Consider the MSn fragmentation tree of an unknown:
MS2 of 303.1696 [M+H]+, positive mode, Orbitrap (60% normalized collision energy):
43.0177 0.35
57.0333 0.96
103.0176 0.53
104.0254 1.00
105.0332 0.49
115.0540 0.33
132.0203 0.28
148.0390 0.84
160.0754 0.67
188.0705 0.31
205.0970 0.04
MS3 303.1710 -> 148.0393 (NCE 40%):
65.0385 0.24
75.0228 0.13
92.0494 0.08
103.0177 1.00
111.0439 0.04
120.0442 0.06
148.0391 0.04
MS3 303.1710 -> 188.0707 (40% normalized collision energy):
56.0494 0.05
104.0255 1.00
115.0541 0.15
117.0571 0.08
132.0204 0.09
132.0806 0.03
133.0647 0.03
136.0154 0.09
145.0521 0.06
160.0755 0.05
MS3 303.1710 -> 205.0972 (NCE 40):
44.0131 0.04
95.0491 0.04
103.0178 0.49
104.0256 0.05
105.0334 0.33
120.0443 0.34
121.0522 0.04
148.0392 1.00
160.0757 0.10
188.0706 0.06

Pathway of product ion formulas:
C17H23N2O3+ -(C9H17NO)-> C8H6NO2+
C17H23N2O3+ -(C6H13NO)-> C11H10NO2+
C17H23N2O3+ -(C6H10O)-> C11H13N2O2+
{"formula": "C17H22N2O3", "smiles": "CC1(NC(=O)c2ccc(C(=O)NC3CC3)cc2)CCCOC1"}
